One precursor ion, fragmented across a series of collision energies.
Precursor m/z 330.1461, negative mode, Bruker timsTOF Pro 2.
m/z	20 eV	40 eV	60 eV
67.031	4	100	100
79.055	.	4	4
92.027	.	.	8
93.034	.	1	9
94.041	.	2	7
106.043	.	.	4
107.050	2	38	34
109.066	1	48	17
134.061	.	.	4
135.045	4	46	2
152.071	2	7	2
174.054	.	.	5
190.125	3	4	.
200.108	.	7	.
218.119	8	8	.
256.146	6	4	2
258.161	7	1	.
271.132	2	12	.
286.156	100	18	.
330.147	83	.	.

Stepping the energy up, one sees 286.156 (C16H20N3O2-) lose its lead to 67.031 (C3H3N2-).
{"adduct": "[M-H]-", "fragments": "286.156 C16H20N3O2-; 135.045 C8H7O2-; 109.066 C7H9O-; 107.050 C7H7O-; 67.031 C3H3N2-", "formula": "C17H21N3O4", "smiles": "CC(C)c1occc1C(=O)N1CCC(n2cc(C(=O)O)cn2)CC1"}
